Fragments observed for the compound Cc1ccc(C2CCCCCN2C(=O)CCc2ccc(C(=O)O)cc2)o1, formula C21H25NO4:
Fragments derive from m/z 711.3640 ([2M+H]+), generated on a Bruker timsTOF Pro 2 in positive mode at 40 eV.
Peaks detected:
{(98.0965, 50) [C6H12N+],(103.0550, 4) [C8H7+],(138.1280, 4) [C9H16N+],(163.1121, 45) [C11H15O+],(177.0546, 6) [C10H9O3+],(180.1515, 4),(274.1456, 100) [C16H20NO3+],(310.1824, 5) [C20H24NO2+],(356.1865, 19) [C21H26NO4+]}
CCS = 264.1
